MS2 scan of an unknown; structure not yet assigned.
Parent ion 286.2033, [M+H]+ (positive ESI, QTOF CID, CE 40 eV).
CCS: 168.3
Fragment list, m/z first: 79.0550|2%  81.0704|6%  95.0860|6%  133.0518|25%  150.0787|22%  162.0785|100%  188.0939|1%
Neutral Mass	285.1953
Precursor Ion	C16H24N5+
Fragments	162.0785 C7H8N5+; 150.0787 C6H8N5+; 133.0518 C6H5N4+; 95.0860 C7H11+; 81.0704 C6H9+
Formula	C16H23N5
Rdbe	8
Groups	aniline nitrogen; pyrazole; pyrimidine
Smiles	CC(C)C1N(c2ncnc3c2cnn3C)CC12CCCC2
